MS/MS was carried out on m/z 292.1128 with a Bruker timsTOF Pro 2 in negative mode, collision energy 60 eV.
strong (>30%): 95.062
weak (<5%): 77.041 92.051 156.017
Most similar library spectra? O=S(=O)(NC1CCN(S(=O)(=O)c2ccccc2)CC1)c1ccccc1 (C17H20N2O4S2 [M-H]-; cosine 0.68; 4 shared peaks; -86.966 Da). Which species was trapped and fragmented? [M-H]-. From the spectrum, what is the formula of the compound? C14H19N3O2S. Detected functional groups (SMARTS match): sulfonamide, benzene ring, pyrazole. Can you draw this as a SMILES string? Cc1cc(C)n(C(C)CNS(=O)(=O)c2ccccc2)n1.
